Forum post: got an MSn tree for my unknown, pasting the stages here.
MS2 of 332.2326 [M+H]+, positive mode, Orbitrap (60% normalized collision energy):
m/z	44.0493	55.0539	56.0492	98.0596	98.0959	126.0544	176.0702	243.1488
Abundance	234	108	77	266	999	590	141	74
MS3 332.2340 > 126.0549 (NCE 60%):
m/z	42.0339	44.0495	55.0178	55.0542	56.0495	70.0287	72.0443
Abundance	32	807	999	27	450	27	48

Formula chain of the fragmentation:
C19H30N3O2+ -(C13H22N2)-> C6H8NO2+
{"formula": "C19H29N3O2", "smiles": "C1CCCN1CCNC(=O)CCC(=O)Nc1ccc(C(C)C)cc1"}
